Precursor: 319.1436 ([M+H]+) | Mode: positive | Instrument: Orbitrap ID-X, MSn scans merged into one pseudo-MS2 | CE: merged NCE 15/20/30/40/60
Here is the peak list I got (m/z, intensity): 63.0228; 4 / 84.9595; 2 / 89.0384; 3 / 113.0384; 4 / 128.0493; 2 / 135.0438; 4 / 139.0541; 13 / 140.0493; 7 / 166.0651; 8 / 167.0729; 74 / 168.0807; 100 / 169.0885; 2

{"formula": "C20H18N2O2", "smiles": "COc1ccc(C(=O)NN(c2ccccc2)c2ccccc2)cc1"}
